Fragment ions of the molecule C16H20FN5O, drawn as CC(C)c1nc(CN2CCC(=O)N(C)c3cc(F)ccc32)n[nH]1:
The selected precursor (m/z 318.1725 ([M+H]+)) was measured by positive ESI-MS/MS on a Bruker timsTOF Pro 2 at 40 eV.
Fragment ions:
124.056 : 3 (C7H7FN+)
124.087 : 10 (C6H10N3+)
126.103 : 4 (C6H12N3+)
150.059 : 3 (C8H7FN2+)
151.067 : 68 (C8H8FN2+)
153.082 : 14 (C8H10FN2+)
165.083 : 100 (C9H10FN2+)
177.083 : 16 (C10H10FN2+)
194.086 : 3
207.093 : 8 (C11H12FN2O+)
274.146 : 4 (C14H17FN5+)
300.161 : 9 (C16H19FN5+)
